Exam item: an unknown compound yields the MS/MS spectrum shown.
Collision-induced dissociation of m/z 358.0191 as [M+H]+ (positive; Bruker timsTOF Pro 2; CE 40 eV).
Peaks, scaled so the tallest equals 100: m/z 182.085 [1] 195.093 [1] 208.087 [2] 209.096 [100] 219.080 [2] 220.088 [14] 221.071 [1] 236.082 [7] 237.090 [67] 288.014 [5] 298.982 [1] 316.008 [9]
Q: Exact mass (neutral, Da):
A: 357.0113
Q: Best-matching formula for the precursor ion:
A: C16H13BrN3O2+
Q: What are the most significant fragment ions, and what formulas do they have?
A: 316.008 C14H11BrN3O+, 236.082 C14H10N3O+, 220.088 C14H10N3+
Q: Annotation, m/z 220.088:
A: C14H10N3+
Q: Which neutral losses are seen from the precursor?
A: C2H2O (ketene) to 316.008
Q: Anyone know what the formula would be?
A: C16H12BrN3O2
Q: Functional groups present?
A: amide; phenol; benzene ring; aryl bromide
Q: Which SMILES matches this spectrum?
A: CC(=O)Nc1cc(Br)ccc1-c1nc2ccccc2nc1O
